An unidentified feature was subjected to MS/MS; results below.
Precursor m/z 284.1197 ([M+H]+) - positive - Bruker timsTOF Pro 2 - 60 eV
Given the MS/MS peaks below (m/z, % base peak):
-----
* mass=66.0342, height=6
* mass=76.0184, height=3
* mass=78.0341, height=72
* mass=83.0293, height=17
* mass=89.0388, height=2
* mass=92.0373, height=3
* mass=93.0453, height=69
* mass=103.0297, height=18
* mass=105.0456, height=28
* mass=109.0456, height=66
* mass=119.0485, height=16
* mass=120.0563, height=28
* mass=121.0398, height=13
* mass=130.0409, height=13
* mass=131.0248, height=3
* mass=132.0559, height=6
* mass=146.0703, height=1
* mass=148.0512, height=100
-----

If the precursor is [M+H]+, then M = 284.1197 - 1.0073 = 283.1124 Da.
Elemental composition C16H14FN3O (+1.2 ppm, RDBE 11), picked from 22 formulas within 10 ppm.
Product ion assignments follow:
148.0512 C7H6N3O+, loss of C9H9F
132.0559 C7H6N3+, loss of C9H9FO
131.0248 C7H3N2O+, loss of C9H12FN
109.0456 C7H6F+, loss of C9H9N3O; fluorobenzyl
The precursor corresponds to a C16H14FN3O species with structure O=c1c2ccncc2ncn1CCCc1cccc(F)c1.
